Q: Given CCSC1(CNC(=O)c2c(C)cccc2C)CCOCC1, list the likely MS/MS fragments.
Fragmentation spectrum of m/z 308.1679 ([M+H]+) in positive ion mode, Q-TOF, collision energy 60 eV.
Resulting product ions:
>30%: m/z 105.0703 79.0547 77.0392
5-30%: m/z 103.0546 133.0652
<5%: m/z 97.0649 67.0542
